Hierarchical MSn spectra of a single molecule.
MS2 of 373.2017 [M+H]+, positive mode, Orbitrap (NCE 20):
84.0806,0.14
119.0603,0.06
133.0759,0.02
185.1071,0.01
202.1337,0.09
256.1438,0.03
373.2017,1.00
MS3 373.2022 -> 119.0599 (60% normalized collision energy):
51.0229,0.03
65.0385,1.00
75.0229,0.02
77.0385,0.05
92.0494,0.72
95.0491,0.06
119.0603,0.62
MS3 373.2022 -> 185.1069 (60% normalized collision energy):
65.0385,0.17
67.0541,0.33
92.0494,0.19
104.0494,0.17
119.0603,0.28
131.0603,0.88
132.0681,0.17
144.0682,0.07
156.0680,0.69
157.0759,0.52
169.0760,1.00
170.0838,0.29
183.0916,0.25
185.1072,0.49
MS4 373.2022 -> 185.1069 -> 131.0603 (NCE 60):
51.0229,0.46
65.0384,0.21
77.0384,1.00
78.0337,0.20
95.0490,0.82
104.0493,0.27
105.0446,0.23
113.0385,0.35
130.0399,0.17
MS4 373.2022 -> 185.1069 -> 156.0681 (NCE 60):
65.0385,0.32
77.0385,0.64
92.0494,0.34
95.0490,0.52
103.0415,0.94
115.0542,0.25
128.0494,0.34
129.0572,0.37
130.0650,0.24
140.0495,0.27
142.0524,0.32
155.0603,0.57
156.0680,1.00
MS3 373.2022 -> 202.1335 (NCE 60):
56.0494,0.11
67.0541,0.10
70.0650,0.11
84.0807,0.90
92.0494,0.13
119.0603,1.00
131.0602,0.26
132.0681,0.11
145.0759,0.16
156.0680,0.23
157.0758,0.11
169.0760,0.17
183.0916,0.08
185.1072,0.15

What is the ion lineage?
C23H25N4O+ -(C16H18N2O)-> C7H7N2+
C23H25N4O+ -(C11H12N2O)-> C12H13N2+ -(C4H6)-> C8H7N2+
C23H25N4O+ -(C11H12N2O)-> C12H13N2+ -(C2H5)-> C10H8N2+
C23H25N4O+ -(C11H9NO)-> C12H16N3+
Formula	C23H24N4O
Smiles	c1cc2ccccc2n1CCC(=O)N1CCCCC1c1nc2ccccc2[nH]1
